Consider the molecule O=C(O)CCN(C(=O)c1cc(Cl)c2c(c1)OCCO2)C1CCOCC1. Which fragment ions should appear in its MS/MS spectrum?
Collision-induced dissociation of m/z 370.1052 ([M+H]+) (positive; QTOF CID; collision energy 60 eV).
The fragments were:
tall [above 30% of base peak]:
140.9744 [C6H2ClO2+] 169.0060 [C8H6ClO2+] 197.0009 [C9H6ClO3+]
medium [5-30%]:
112.9797 [C5H2ClO+] 113.0160 [C6H6Cl+] 170.9850 [C7H4ClO3+]
short [below 5%]:
77.0388 [C6H5+]
CCS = 184.7
